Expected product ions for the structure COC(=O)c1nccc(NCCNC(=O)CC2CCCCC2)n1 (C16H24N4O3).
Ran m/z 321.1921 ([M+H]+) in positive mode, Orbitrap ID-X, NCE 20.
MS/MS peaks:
- large (above 30% of base peak): 197.1033 [C8H13N4O2+], 321.1919 [C16H25N4O3+]
- medium (5-30%): 154.0610 [C6H8N3O2+], 168.1384 [C10H18NO+], 180.0768 [C8H10N3O2+]
- small (below 5%): 261.1709 [C14H21N4O+], 303.1817 [C16H23N4O2+]
